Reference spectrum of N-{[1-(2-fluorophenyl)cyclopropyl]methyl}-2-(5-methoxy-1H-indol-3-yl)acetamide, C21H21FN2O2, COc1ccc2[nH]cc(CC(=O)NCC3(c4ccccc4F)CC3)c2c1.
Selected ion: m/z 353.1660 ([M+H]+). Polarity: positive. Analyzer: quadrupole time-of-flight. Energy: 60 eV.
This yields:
peak_mz:
109.0454 145.0526 160.0762 117.0578 134.0530 101.0392 121.0456 133.0453
RA:
1.000 0.887 0.783 0.598 0.144 0.140 0.129 0.080
